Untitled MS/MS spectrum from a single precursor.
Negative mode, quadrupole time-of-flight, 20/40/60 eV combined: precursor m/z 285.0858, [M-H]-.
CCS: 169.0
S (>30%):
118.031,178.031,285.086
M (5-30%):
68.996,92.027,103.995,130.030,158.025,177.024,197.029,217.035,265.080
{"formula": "C13H13F3N2O2", "smiles": "N#CCCCOc1ccc(C(=O)NCC(F)(F)F)cc1"}
